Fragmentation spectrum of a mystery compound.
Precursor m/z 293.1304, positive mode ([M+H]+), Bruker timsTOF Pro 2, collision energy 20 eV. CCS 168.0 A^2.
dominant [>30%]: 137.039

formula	C15H17FN2O3
smiles	Cc1cc(F)ccc1C(=O)NCCCN1C(=O)CCC1=O
